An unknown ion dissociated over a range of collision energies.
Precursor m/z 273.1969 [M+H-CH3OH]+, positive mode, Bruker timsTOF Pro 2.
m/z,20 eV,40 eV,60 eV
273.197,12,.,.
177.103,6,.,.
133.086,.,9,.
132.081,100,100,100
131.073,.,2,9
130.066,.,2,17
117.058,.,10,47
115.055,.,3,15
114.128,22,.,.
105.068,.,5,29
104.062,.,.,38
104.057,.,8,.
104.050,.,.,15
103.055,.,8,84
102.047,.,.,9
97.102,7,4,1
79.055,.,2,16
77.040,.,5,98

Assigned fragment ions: 132.081 C9H10N+; 130.066 C9H8N+; 117.058 C8H7N+; 115.055 C9H7+; 114.128 C7H16N+; 104.062 C8H8+; 104.050 C7H6N+; 103.055 C8H7+. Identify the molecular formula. C18H28N2O2. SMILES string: COC(C)c1cccc(NCC(=O)NC2CCCCC2C)c1.
